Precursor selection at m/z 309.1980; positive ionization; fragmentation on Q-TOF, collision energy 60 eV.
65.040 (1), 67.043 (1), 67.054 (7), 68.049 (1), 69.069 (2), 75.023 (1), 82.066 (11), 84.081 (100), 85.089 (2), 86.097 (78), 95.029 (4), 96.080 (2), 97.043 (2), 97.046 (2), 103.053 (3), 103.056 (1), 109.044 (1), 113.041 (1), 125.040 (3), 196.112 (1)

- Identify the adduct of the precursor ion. [M+H]+
- Monoisotopic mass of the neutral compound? 308.1900
- Formula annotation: C17H25FN2O2
- Identify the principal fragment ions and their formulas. 125.040 C7H6FO+; 103.053 C8H7+; 95.029 C6H4F+; 86.097 C5H12N+; 84.081 C5H10N+; 82.066 C5H8N+; 67.054 C5H7+
- Key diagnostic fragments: 86.097 = leucine/isoleucine immonium, 84.081 = tetrahydropyridinium (piperidine type)
- Detected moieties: amide; primary amine; benzene ring; piperidine; aryl fluoride
- Output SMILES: C1CN(C(=O)C(N)CC(C)C)CCC1Oc1ccc(F)cc1
